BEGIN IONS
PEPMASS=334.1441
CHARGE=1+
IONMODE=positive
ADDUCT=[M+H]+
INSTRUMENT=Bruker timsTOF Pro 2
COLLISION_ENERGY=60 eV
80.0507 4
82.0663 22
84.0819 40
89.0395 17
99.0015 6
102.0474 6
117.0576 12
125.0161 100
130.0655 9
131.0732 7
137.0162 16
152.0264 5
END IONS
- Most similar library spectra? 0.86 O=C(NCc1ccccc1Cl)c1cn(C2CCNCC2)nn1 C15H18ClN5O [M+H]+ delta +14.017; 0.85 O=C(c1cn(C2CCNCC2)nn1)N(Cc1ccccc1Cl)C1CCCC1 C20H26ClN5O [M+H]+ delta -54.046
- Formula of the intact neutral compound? C16H20ClN5O
- Label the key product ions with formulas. 137.0162 C8H6Cl+, 131.0732 C9H9N+, 130.0655 C9H8N+, 125.0161 C7H6Cl+, 117.0576 C8H7N+, 89.0395 C7H5+, 84.0819 C5H10N+, 82.0663 C5H8N+
- Report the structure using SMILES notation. c1c(Cl)cccc1CN(C)C(=O)c1cn(C2CCNCC2)nn1
